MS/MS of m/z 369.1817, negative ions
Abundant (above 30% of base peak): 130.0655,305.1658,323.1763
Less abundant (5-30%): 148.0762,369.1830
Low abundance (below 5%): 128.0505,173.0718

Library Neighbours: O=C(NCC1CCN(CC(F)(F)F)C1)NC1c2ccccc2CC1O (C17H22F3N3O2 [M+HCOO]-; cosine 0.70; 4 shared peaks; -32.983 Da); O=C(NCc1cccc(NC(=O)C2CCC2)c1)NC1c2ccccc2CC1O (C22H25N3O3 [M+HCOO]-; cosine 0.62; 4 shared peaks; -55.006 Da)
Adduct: [M+HCOO]-
Candidate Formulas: C10H22F2N8O2 (+0.4 ppm), C20H24N2O2 (-0.9 ppm), C19H29ClO2 (-6.5 ppm), C18H23F3N2 (+6.7 ppm), C8H21F5N8 (+7.9 ppm); 26 CHNOPSFCl formulas within 10 ppm
Formula: C20H24N2O2
Smiles: O=C(NCCc1cc(C)cc(C)c1)NC1c2ccccc2CC1O
Instrument: Bruker timsTOF Pro 2
Collision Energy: 20/40/60 eV combined
Ccs: 193.3
